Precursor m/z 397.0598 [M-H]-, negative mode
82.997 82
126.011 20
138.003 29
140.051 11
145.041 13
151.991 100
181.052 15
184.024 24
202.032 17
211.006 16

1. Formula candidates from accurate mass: C18H17ClF2N2O2S (+0.9 ppm), C15H21ClFO7P (-6.7 ppm), C21H13ClF2N2O2 (+9.3 ppm); 234 CHNOPSFCl formulas within 10 ppm
2. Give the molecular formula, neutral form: C18H17ClF2N2O2S
3. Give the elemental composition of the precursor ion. C18H16ClF2N2O2S-
4. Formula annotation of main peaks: 145.041 C8H5N2O-, 126.011 C6H5ClN-
5. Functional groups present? amide; benzene ring; thiophene; aryl chloride
6. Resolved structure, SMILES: O=C(NCc1cccs1)c1cc(NC(=O)C2(C(C)(F)F)CC2)ccc1Cl
7. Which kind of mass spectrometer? Bruker timsTOF Pro 2
8. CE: 60 eV
9. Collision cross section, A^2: 195.7
